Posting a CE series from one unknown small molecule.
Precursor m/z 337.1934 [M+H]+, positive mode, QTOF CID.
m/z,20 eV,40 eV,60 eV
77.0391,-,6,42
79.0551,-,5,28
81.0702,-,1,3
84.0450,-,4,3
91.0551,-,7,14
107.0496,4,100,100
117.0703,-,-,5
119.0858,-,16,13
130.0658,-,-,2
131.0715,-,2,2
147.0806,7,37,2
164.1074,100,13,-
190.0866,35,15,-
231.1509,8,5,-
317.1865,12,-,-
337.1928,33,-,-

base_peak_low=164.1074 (C10H14NO+); base_peak_high=107.0496 (C7H7O+)
What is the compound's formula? C18H25FN2O3. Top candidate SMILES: CC1CN(C(=O)NCC2(CF)CCOCC2)Cc2ccccc2O1.
